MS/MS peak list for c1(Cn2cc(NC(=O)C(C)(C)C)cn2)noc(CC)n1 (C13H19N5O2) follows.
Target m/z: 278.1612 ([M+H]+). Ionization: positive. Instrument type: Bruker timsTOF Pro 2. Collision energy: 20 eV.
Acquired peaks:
# Strong [30-100%]
168.1135 [C8H14N3O+] / 180.1135 [C9H14N3O+] / 222.1353 [C10H16N5O+] / 278.1617 [C13H20N5O2+]
# Medium [5-30%]
205.1088
# Weak [0-5%]
111.0559 [C5H7N2O+] / 166.0726 [C6H8N5O+] / 223.1345
Ion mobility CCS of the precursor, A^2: 174.3
